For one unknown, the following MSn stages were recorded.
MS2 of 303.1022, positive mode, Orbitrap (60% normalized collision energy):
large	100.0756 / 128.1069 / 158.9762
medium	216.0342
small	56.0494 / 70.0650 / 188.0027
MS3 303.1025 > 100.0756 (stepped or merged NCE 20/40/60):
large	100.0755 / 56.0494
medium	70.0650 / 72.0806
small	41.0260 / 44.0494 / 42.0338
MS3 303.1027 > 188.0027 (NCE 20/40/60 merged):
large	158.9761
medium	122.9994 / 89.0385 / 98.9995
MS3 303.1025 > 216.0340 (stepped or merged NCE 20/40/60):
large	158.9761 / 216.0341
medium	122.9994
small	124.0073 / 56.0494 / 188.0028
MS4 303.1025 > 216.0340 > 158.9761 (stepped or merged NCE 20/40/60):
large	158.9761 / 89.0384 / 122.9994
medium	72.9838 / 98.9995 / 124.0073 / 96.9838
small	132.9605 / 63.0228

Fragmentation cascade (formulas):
C14H21Cl2N2O+ -(C9H11Cl2N)-> C5H10NO+
C14H21Cl2N2O+ -(C6H13NO)-> C8H8Cl2N+
C14H21Cl2N2O+ -(C4H9NO)-> C10H12Cl2N+ -(C3H7N)-> C7H5Cl2+
Ionization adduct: [M+H]+
What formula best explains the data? C14H20Cl2N2O
Proposed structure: Clc1cccc(Cl)c1CNCCCN1CCOCC1
